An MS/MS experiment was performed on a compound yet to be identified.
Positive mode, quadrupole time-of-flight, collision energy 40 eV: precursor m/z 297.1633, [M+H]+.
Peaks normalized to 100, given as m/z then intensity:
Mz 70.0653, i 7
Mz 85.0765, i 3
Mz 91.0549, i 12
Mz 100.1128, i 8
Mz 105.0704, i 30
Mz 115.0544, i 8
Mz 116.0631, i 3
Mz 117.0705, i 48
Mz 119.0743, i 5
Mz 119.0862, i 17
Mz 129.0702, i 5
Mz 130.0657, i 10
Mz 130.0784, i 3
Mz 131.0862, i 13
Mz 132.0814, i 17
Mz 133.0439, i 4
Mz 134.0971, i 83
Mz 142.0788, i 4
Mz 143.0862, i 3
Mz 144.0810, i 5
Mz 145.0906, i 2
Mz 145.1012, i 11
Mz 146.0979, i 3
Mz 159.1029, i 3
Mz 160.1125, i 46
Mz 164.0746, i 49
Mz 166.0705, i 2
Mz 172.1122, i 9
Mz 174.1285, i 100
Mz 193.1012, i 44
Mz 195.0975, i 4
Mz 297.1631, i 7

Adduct [M+H]+ -> M = 297.1633 - 1.0073 = 296.1560 Da
Mass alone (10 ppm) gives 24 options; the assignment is C15H24N2O2S, error +0.6 ppm, RDBE 5.
Candidate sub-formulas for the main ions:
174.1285 C12H16N+, loss of C3H9NO2S
164.0746 C6H14NO2S+, loss of C9H11N
160.1125 C11H14N+, loss of C4H11NO2S
134.0971 C9H12N+, loss of C6H13NO2S
132.0814 C9H10N+, loss of C6H15NO2S
131.0862 C10H11+, loss of C5H14N2O2S
119.0862 C9H11+, loss of C6H14N2O2S
117.0705 C9H9+, loss of C6H16N2O2S
105.0704 C8H9+, loss of C7H16N2O2S
Final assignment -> N-[2-(1,2,3,4-tetrahydroisoquinolin-2-yl)propyl]propane-1-sulfonamide, C15H24N2O2S, CCCS(=O)(=O)NCC(C)N1CCc2ccccc2C1
